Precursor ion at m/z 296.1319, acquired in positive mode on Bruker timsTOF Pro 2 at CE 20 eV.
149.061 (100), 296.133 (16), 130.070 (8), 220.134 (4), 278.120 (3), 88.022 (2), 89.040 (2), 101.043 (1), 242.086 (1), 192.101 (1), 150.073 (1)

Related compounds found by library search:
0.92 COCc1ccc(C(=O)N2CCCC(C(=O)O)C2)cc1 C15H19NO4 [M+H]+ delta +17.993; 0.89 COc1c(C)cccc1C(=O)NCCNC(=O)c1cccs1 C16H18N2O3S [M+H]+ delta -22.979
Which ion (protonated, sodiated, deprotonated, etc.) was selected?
[M+H]+
Candidate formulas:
C8H21N7OS2 (-0.9 ppm), C15H21NO3S (+1.4 ppm), C12H19F2NO5 (+5.1 ppm), C13H20F3NOS (+9.7 ppm); 21 CHNOPSFCl formulas within 10 ppm
Which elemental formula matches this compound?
C15H21NO3S
Structure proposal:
COCc1ccc(C(=O)N2CCC(C)S(=O)CC2)cc1
Proper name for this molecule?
4-[4-(methoxymethyl)benzoyl]-7-methyl-1lambda4,4-thiazepan-1-one
